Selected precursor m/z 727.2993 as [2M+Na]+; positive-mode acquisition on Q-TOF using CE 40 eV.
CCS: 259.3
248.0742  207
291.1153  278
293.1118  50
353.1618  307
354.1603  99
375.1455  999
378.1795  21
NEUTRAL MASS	352.1535
FORMULA	C19H20N4O3
PRECURSOR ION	C38H40N8NaO6+
